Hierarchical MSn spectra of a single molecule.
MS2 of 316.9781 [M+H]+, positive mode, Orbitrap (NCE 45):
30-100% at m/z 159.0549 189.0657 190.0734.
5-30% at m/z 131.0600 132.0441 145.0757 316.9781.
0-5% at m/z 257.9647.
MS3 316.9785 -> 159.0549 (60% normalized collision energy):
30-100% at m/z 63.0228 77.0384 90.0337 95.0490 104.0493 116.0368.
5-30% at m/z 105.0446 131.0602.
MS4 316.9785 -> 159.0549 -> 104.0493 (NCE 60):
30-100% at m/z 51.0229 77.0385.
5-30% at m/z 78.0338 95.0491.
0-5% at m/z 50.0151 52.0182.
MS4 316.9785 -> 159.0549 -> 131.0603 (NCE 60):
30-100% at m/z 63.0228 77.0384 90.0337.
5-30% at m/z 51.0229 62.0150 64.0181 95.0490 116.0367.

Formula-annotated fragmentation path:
C10H10IN2O2+ -(CH3IO)-> C9H7N2O+ -(C2HNO)-> C7H6N+
C10H10IN2O2+ -(CH3IO)-> C9H7N2O+ -(CO)-> C8H7N2+
Formula	C10H9IN2O2
Smiles	COC(=O)c1ccc2c(I)n(C)nc2c1
